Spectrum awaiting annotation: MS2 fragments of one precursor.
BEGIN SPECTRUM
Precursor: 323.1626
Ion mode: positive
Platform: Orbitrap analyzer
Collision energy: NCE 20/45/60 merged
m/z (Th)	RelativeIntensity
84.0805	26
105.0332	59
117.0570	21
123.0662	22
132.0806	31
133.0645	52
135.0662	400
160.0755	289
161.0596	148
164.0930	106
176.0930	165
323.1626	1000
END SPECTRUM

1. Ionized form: [M+H]+
2. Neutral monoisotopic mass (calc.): 322.1542
3. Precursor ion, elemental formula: C17H19N6O+
4. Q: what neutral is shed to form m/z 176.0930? C9H9NO
5. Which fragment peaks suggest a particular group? 84.0805 = tetrahydropyridinium (piperidine type)
6. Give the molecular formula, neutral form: C17H18N6O
7. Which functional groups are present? aniline nitrogen, pyridine, piperidine
8. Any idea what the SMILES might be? Cc1nnc2c(N3CC4CC(C3)c3cccc(=O)n3C4)nccn12
